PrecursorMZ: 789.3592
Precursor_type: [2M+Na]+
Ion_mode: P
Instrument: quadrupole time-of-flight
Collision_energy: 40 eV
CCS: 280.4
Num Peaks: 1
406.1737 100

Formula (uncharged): C21H25N3O4. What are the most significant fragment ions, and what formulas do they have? 406.1737 C21H25N3NaO4+.
